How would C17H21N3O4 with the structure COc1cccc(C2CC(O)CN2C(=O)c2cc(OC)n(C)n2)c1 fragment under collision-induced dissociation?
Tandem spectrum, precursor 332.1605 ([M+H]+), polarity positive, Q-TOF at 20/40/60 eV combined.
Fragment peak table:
Strong (> 30 %): 139.051. Medium (5–30 %): 124.027 / 144.057 / 156.077 / 159.081 / 198.088 / 314.150. Weak (≤ 5 %): 96.032 / 127.055.
